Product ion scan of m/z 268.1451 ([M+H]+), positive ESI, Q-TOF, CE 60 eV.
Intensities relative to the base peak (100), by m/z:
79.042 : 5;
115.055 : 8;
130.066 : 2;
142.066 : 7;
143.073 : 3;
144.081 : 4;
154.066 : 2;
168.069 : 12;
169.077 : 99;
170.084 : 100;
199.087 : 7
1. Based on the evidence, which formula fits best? C16H17N3O
2. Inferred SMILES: O=C(c1ccc(Nc2ccncc2)cc1)N1CCCC1
3. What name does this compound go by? N-[4-(pyrrolidine-1-carbonyl)phenyl]pyridin-4-amine
